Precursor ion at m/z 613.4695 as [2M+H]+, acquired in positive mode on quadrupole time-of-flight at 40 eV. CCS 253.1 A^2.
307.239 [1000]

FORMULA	C18H30N2O2
FRAGMENTS	307.239 C18H31N2O2+
